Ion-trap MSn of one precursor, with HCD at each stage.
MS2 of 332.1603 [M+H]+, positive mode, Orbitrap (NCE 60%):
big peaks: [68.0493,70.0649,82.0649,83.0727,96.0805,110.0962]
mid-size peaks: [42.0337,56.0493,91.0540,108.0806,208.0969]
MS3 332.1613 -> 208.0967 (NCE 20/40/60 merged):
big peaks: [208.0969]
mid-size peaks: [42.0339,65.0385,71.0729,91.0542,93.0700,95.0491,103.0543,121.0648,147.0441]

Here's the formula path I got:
C17H22N3O4+ -(C6H8N2O)-> C11H14NO3+
1. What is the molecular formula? C17H21N3O4
2. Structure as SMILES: Cc1noc(C2CCCN(CCOc3cccc(C(=O)O)c3)C2)n1
